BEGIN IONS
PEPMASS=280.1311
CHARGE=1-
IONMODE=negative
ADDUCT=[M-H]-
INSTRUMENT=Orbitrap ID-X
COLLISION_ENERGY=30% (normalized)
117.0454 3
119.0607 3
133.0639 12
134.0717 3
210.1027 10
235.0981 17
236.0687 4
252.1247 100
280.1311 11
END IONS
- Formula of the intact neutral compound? C14H15N7
- Major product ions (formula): 252.1247 C14H14N5-, 235.0981 C14H11N4-, 134.0717 C7H8N3-, 133.0639 C7H7N3-
- What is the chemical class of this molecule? Phenylhydrazines
- Structural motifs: aniline nitrogen, benzene ring
- What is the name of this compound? Diminazene
- Proposed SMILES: N=C(N)c1ccc(N=NNc2ccc(C(=N)N)cc2)cc1
